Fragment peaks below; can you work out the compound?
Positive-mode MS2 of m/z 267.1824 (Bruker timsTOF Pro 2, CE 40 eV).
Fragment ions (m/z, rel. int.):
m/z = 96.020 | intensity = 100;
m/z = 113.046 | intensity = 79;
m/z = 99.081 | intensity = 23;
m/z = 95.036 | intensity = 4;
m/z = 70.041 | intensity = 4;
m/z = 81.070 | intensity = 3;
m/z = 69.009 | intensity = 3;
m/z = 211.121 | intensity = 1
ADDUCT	[M+H]+
NEUTRAL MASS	266.1743
PRECURSOR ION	C13H23N4O2+
FRAGMENTS	113.046 C3H5N4O+, 99.081 C6H11O+, 96.020 C3H2N3O+
FORMULA	C13H22N4O2
RDBE	5
GROUPS	amide
NAME	1-tert-butyl-N-(3-methyloxan-3-yl)-1H-1,2,4-triazole-3-carboxamide
SMILES	CC1(NC(=O)c2ncn(C(C)(C)C)n2)CCCOC1
